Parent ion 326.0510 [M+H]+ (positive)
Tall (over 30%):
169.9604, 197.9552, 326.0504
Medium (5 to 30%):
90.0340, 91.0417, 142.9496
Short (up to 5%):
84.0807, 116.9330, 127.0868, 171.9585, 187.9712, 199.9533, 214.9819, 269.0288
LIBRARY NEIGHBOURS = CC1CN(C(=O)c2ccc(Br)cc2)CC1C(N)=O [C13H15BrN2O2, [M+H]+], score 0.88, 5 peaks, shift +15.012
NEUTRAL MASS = 325.0426
FORMULA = C13H16BrN3O2
FRAGMENTS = 197.9552 C7H5BrNO+, 169.9604 C6H5BrN+, 91.0417 C6H5N+
SMILES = CCN(C(=O)c1nc(C)ccc1Br)C1CCNC1=O
INSTRUMENT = Bruker timsTOF Pro 2
COLLISION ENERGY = 20/40/60 eV combined
CCS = 160.4
